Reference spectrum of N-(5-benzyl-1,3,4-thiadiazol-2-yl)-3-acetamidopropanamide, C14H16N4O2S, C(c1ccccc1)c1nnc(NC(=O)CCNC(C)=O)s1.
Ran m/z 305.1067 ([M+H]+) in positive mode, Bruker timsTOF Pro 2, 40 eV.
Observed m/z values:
S, over 30% at m/z 192.060 [C9H10N3S+].
M, 5 to 30% at m/z 72.045 [C3H6NO+],75.001,91.055 [C7H7+],114.013 [C3H4N3S+],114.056 [C5H8NO2+].
W, up to 5% at m/z 150.040,175.031 [C9H7N2S+].
CCS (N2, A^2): 171.1
